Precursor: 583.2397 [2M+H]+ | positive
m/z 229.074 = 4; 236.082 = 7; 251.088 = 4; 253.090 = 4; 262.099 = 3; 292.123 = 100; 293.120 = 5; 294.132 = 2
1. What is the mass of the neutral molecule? 291.1154
2. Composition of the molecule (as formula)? C13H17N5OS
3. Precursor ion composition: C26H35N10O2S2+
4. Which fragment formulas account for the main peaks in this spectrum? 292.123 C13H18N5OS+
5. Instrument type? Bruker timsTOF Pro 2
6. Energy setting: 60 eV
7. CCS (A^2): 257.1
